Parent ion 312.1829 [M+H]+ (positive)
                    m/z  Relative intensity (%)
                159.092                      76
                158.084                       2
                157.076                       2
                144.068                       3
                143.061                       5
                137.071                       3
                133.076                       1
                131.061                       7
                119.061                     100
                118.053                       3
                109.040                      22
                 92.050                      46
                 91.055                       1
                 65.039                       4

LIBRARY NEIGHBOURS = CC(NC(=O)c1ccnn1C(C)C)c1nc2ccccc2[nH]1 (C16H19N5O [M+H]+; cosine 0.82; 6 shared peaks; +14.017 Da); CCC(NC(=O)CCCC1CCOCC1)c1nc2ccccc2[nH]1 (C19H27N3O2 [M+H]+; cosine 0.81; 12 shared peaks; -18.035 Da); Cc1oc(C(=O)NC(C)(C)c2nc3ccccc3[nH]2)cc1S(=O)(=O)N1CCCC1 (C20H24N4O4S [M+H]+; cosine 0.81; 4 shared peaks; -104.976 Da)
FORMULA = C17H21N5O
FRAGMENTS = 159.092 C10H11N2+; 143.061 C9H7N2+; 137.071 C7H9N2O+; 119.061 C7H7N2+; 118.053 C7H6N2+; 109.040 C5H5N2O+; 92.050 C6H6N+
SMILES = CCn1nc(C)cc1C(=O)NC(C)(C)c1nc2ccccc2[nH]1
INSTRUMENT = Bruker timsTOF Pro 2
COLLISION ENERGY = 60 eV
CCS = 181.4
